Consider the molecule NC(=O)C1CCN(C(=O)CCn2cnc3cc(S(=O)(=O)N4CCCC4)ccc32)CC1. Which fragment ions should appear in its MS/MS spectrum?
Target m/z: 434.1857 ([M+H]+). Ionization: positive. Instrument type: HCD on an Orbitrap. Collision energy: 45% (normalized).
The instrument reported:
- S above 30% of base peak: 183.1127 [C9H15N2O2+]
- M 5-30%: 112.0755 [C6H10NO+]	138.0912 [C8H12NO+]	166.0861 [C9H12NO2+]	127.0864 [C6H11N2O+]
- W below 5%: 434.1852 [C20H28N5O4S+]	363.1117 [C16H19N4O4S+]	84.0806 [C5H10N+]
